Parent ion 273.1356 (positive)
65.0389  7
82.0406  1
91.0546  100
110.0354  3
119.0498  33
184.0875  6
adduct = [M+H]+
candidate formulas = C8H22Cl2N6 (+0.1 ppm), C14H16N4O2 (+3.7 ppm), C14H24OS2 (+5.4 ppm), C11H20ClF3N2 (+5.9 ppm), C9H14F2N8 (-9.6 ppm); 20 CHNOPSFCl formulas within 10 ppm
formula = C14H16N4O2
precursor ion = C14H17N4O2+
fragments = 184.0875 C11H10N3+, 119.0498 C8H7O+, 91.0546 C7H7+
smiles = C(Cn1ccc(NC(=O)c2ccc(C)cc2)n1)C(N)=O
instrument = Bruker timsTOF Pro 2
collision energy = 60 eV
ccs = 165.5
